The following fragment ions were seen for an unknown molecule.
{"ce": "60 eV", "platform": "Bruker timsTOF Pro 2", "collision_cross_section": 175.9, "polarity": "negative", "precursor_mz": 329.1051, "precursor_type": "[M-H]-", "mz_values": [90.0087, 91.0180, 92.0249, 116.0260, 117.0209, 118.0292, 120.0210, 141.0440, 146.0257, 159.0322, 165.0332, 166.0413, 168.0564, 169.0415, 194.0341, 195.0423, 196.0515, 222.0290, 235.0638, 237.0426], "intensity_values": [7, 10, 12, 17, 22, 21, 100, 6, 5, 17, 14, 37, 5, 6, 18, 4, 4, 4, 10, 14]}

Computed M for [M-H]-: 329.1051 + 1.0073 = 330.1124
Accurate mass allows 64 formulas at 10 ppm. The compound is C19H14N4O2 (+2.1 ppm, 15 rings plus double bonds).
Product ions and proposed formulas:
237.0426 C12H5N4O2-, loss of toluene (C7H8)
235.0638 C13H7N4O-, loss of C6H6O
166.0413 C10H4N3-, loss of C9H9NO2
120.0210 C5H2N3O-, loss of C14H11NO
118.0292 C7H4NO-, loss of C12H9N3O
92.0249 C4H2N3-, loss of C15H11NO2
91.0180 C6H3O-, loss of C13H10N4O
Structural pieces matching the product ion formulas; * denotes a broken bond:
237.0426 *NC(=O)c1cccc(Oc2cnc(C#N)cn2)c1
120.0210 *Oc1cnc(C#N)cn1
118.0292 *NC(=O)c1cccc(*)c1
91.0180 *Oc1cccc(*)c1
This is N-benzyl-3-[(5-cyanopyrazin-2-yl)oxy]benzamide (C19H14N4O2): N#Cc1cnc(Oc2cccc(C(=O)NCc3ccccc3)c2)cn1
